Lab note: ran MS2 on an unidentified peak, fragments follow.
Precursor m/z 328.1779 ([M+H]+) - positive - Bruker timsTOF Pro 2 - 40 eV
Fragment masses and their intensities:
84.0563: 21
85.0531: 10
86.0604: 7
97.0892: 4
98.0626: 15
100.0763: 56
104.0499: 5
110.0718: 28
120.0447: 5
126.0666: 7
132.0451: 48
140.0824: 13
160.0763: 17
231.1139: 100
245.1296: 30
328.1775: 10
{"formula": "C17H21N5O2", "smiles": "Cn1cnnc1C1CN(CCCOc2cccc(C#N)c2)CCO1"}
